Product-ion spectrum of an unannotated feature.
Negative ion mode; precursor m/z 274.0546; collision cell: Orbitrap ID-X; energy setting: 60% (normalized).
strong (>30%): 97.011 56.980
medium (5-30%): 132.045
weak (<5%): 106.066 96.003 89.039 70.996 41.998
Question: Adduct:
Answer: [M-H]-
Question: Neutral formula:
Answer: C14H13NO3S
Question: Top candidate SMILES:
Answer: OC(=O)c1ccc(NC(=O)c2cscc2C)cc1C
